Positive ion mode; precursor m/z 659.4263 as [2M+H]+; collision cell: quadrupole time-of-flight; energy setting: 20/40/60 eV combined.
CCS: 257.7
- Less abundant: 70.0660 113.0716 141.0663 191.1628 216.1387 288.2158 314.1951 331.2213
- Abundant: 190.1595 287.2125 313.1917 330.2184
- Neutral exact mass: 329.2103
- MolecularFormula: C19H27N3O2
- Which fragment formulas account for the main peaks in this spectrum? 330.2184 C19H28N3O2+, 313.1917 C19H25N2O2+, 190.1595 C13H20N+
- Diagnostic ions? 70.0660 = pyrrolinium (proline/pyrrolidine immonium)
- SMILES: Cc1cc(C)cc(C2CCN(C(=O)C3CCCN3C(N)=O)CC2)c1
